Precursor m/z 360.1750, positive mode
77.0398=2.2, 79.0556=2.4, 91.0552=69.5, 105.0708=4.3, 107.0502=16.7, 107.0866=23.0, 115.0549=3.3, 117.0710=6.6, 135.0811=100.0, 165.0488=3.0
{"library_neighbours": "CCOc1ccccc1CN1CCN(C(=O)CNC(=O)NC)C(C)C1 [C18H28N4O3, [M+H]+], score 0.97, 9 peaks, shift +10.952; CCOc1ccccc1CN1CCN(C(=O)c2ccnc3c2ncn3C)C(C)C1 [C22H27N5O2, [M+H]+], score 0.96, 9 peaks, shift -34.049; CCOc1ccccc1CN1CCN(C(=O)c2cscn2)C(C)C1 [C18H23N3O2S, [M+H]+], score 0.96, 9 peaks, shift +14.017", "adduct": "[M+H]+", "neutral_mass": "359.1667", "formula": "C19H25N3O2S", "fragments": "135.0811 C9H11O+; 107.0866 C8H11+; 91.0552 C7H7+", "smiles": "CCOc1ccccc1CN1CCC(NC(C)=O)(c2nc(C)cs2)C1", "instrument": "Bruker timsTOF Pro 2", "collision_energy": "40 eV", "ccs": "184.8"}
